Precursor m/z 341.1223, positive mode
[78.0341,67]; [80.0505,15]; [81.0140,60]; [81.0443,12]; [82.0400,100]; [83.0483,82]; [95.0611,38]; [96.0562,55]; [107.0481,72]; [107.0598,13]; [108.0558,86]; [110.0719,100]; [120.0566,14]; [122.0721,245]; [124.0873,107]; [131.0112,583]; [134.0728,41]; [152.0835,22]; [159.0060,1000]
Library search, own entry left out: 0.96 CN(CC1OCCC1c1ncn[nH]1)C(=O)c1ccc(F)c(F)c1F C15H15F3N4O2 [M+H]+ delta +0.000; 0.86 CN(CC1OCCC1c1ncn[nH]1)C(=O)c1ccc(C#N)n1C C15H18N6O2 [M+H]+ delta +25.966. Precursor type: [M+H]+. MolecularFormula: C15H15F3N4O2. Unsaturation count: 9. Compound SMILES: CN(CC1OCCC1c1ncn[nH]1)C(=O)c1cc(F)c(F)cc1F. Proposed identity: 2,4,5-trifluoro-N-methyl-N-{[(2S,3S)-3-(1H-1,2,4-triazol-5-yl)oxolan-2-yl]methyl}benzamide. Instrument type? Bruker timsTOF Pro 2. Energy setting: 60 eV. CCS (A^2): 174.4.
